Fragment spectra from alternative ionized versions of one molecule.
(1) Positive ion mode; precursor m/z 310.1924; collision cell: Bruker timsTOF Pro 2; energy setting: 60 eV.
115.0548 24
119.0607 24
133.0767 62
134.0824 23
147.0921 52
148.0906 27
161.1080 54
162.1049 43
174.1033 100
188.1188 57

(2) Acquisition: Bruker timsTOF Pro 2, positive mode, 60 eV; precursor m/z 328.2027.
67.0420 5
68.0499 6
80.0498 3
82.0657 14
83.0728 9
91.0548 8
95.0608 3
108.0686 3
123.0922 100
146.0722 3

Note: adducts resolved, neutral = 327.1957 from 310.1924 as [M+H-H2O]+, 327.1954 from 328.2027 as [M+H]+.
1. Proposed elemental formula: C19H25N3O2
2. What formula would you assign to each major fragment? from the [M+H-H2O]+ precursor, 188.1188 C11H14N3+; 174.1033 C10H12N3+; 162.1049 C9H12N3+; 148.0906 C10H12O+; 133.0767 C8H9N2+
3. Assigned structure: COc1ccccc1C1CCN(C(=O)C(C)c2c(C)n[nH]c2C)C1
